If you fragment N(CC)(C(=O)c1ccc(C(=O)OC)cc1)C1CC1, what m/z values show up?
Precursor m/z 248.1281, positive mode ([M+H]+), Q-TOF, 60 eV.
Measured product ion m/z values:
m/z:
135.045; 120.021; 119.013; 103.018; 92.026; 77.039; 75.023; 74.015
rel. int.:
8; 30; 100; 20; 13; 16; 48; 12
Collision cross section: 157.1
